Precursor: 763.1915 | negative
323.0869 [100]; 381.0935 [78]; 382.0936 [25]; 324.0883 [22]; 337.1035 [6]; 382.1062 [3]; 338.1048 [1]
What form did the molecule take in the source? [2M-H]-. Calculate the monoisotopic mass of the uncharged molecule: 382.0987. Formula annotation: C20H18N2O4S. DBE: 13. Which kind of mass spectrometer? Bruker timsTOF Pro 2. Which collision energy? 40 eV. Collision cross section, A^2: 261.2.
